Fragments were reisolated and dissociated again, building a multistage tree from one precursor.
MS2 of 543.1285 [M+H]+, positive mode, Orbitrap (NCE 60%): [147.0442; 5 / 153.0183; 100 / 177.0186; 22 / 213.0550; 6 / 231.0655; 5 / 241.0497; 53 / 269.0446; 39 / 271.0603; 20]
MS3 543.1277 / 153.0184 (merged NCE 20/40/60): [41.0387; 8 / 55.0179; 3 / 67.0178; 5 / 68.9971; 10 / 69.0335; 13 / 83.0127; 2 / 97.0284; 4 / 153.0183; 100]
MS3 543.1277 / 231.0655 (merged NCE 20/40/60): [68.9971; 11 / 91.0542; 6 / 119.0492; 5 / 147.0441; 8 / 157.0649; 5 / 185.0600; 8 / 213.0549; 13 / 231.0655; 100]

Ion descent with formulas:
C30H23O10+, minus C23H18O6 gives C7H5O4+
C30H23O10+, minus C17H12O6 gives C13H11O4+
Q: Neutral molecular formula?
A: C30H22O10
Q: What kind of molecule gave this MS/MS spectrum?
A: Biflavonoids and polyflavonoids
Q: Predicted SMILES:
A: O=C1CC(c2ccc(O)cc2)Oc2c1c(O)cc(O)c2C1C(=O)c2c(O)cc(O)cc2OC1c1ccc(O)cc1
